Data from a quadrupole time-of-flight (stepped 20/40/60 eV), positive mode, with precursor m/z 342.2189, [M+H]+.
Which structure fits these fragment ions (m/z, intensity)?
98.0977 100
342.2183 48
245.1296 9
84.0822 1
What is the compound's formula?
C20H27N3O2
Inferred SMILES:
O=C(NC1CCCN(CC2CCNCC2)C1)c1cc2ccccc2o1
